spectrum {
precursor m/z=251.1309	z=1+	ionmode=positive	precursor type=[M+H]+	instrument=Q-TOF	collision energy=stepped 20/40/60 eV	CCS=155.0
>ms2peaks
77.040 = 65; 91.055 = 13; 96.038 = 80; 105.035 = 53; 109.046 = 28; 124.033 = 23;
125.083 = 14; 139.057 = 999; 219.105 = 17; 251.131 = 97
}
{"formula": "C12H15FN4O", "fragments": "139.057 C8H8FO+; 105.035 C7H5O+; 96.038 C6H5F+", "diagnostic_ions": "109.046 = fluorobenzyl", "name": "N-[(3-fluoro-4-methoxyphenyl)methyl]-1,3-dimethyl-1H-1,2,4-triazol-5-amine", "smiles": "COc1ccc(CNc2nc(C)nn2C)cc1F"}
